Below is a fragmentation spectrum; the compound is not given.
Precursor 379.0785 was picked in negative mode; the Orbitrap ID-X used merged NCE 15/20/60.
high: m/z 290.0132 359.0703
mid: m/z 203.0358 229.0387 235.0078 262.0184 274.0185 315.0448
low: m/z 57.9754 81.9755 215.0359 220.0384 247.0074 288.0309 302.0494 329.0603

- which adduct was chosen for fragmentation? [M-H]-
- What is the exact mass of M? 380.0856
- Formula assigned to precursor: C18H12FN6OS-
- Main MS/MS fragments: 359.0703 C18H11N6OS-; 315.0448 C16H7N6S-; 274.0185 C14H4N5S-; 262.0184 C13H4N5S-; 247.0074 C13H3N4S-
- Annotation, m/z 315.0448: C16H7N6S-
- Neutral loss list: FH (hydrogen fluoride) to 359.0703
- Identify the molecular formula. C18H13FN6OS
- Rings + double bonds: 15
- Compound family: Thiophenes / Aminothiophenes
- What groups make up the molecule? aniline nitrogen; nitrile; benzene ring; morpholine; thiophene; aryl fluoride
- Deduced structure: N#Cc1ccc(-c2c(-c3ncn[nH]3)sc(N3CCOCC3)c2C#N)c(F)c1
